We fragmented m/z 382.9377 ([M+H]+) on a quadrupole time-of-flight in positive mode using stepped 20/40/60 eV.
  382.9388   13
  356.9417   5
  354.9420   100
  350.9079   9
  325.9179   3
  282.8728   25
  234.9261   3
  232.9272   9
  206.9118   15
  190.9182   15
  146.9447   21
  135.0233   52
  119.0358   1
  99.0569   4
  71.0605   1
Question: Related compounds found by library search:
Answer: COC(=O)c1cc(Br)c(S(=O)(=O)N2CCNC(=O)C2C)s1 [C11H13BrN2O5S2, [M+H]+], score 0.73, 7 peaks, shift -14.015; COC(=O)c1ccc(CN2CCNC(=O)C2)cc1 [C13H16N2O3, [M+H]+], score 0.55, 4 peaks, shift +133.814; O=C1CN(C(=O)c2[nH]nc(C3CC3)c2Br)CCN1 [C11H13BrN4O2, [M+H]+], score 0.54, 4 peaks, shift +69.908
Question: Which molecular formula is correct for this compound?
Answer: C10H11BrN2O5S2
Question: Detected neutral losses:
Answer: CO (carbon monoxide) to 354.9420
Question: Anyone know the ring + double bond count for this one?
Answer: 6
Question: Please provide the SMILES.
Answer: O=C(OC)c1cc(Br)c(S(=O)(=O)N2CCNC(=O)C2)s1
